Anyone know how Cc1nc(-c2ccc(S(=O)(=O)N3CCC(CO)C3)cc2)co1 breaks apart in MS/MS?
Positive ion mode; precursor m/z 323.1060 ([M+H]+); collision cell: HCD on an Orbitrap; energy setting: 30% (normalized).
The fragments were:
high (above 30% of base peak)	84.0807	100.0756	158.0600	174.0551	186.0662	222.0219
mid (5-30%)	56.0495	82.0650	176.0706	323.1062
low (below 5%)	83.0729	251.0484
